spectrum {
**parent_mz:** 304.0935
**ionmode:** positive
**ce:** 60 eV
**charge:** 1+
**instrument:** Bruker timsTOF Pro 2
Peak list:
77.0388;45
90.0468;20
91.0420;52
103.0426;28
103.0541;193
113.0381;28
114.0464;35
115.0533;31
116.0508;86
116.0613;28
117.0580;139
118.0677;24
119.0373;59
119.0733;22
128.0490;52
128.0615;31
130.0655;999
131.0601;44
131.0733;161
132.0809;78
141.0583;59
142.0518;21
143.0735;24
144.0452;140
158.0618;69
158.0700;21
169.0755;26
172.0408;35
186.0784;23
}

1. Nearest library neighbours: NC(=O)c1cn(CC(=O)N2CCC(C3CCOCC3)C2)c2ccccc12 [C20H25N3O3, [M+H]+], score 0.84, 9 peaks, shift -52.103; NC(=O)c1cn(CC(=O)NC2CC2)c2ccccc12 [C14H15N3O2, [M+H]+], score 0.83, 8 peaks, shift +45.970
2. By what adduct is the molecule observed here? [M+H]+
3. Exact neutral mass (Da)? 303.0855
4. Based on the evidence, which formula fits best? C14H13N3O5
5. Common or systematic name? 1-(3-methoxy-1,2-oxazole-5-carbonyl)-7-nitro-1,2,3,4-tetrahydroquinoline
6. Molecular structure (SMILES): N1(C(=O)c2cc(OC)no2)CCCc2ccc([N+](=O)[O-])cc21
